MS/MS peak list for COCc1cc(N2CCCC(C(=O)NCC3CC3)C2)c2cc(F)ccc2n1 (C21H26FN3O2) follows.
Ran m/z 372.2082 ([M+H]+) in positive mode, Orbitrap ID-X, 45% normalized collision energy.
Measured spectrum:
55.0542:6 70.0651:6 84.0808:5 203.0981:5 213.0824:6 215.0982:14 223.1232:6 241.1137:8 243.1293:100 269.1086:14 271.1242:9 372.2078:8
